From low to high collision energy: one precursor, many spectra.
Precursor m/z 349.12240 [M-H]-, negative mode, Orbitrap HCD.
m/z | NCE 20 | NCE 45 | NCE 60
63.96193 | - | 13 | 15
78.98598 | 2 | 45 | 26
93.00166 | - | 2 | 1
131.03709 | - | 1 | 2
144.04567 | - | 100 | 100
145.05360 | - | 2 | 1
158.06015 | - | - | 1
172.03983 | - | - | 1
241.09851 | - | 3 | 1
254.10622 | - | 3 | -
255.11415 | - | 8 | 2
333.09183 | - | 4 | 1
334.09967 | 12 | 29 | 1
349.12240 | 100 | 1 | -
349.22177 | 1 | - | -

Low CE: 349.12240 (C17H21N2O4S-) most intense. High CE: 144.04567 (C9H6NO-) most intense.
Question: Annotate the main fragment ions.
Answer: 334.09967 C16H18N2O4S-; 144.04567 C9H6NO-; 78.98598 CH3O2S-; 63.96193 O2S-
Question: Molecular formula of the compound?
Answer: C17H22N2O4S
Question: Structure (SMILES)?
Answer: COc1ccc2[nH]cc(CC(=O)N3CCC(CS(C)(=O)=O)C3)c2c1
